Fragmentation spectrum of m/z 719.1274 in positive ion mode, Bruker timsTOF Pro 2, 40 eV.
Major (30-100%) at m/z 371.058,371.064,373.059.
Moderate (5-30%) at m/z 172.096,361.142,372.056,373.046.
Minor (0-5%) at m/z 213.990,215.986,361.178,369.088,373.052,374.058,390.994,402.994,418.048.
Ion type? [2M+Na]+
Chemical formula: C17H17ClN2O2S
